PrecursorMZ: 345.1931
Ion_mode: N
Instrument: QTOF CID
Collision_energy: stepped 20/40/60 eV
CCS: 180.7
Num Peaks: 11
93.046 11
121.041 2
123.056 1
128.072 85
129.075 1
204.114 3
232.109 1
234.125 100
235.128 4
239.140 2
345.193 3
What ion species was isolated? [M-H]-. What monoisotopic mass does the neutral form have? 346.2005. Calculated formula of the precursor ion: C18H25N4O3-. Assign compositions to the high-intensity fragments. 234.125 C12H16N3O2-; 93.046 C5H5N2-. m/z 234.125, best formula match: C12H16N3O2-. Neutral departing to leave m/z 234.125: C6H9NO. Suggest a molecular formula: C18H26N4O3. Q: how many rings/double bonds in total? 8. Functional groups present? amide; alcohol; urea; pyridine; piperidine. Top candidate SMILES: O=C(Nc1cnccc1CO)C1CCCN(C(=O)NC2CCCC2)C1.
